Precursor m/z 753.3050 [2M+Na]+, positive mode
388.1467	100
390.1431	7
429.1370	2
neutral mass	365.1573
formula	C18H24FN3O2S
rdbe	8
instrument	Bruker timsTOF Pro 2
collision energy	60 eV
ccs	278.3
